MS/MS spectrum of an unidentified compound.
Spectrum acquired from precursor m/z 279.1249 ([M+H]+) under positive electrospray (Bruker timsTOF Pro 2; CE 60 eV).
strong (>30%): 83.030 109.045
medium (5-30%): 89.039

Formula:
C13H15FN4O2
SMILES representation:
CN(Cc1ccc(F)cc1)C(=O)Cn1ncn(C)c1=O
Best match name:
N-[(4-fluorophenyl)methyl]-N-methyl-2-(4-methyl-5-oxo-4,5-dihydro-1H-1,2,4-triazol-1-yl)acetamide
